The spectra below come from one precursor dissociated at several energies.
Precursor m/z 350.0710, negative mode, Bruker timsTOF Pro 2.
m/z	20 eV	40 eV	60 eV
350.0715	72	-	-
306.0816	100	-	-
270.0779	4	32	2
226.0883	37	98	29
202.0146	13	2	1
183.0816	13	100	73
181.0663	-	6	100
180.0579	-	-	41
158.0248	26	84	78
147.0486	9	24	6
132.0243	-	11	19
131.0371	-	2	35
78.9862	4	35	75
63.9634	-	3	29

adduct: [M-H]-
fragments: 306.0816 C15H16NO4S-, 270.0779 C15H12NO4-, 226.0883 C14H12NO2-, 202.0146 C10H4NO4-, 158.0248 C9H4NO2-, 147.0486 C6H11O2S-, 132.0243 C5H8O2S-, 78.9862 CH3O2S-
formula: C16H17NO6S
name: 5-(1-methanesulfonylcyclopentaneamido)-1-benzofuran-2-carboxylic acid
smiles: CS(=O)(=O)C1(C(=O)Nc2ccc3oc(C(=O)O)cc3c2)CCCC1
